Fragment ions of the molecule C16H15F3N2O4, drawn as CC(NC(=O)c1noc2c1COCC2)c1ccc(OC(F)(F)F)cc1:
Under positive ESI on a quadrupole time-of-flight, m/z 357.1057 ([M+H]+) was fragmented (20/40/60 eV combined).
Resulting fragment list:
mz:77.039, height:11, label:C6H5+ | mz:80.013, height:2, label:C4H2NO+ | mz:96.045, height:4, label:C5H6NO+ | mz:103.055, height:43, label:C8H7+ | mz:123.061, height:5 | mz:152.035, height:10, label:C7H6NO3+ | mz:169.062, height:8 | mz:189.053, height:100, label:C9H8F3O+
CCS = 180.5
